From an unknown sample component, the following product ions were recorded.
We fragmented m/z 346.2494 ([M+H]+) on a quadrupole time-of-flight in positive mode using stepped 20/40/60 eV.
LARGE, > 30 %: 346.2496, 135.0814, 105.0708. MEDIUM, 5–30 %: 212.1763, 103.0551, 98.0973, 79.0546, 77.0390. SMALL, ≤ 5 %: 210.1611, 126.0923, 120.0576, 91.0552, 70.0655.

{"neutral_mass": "345.2416", "precursor_ion": "C20H32N3O2+", "diagnostic_ions": "77.0390 = phenyl", "formula": "C20H31N3O2", "rdbe": "7", "groups": "amide; methoxy; tertiary amine; benzene ring; piperidine; piperazine", "smiles": "COc1ccccc1C(C)N1CCN(C(=O)C2CCCN(C)C2)CC1", "name": "1-[1-(2-methoxyphenyl)ethyl]-4-(1-methylpiperidine-3-carbonyl)piperazine"}
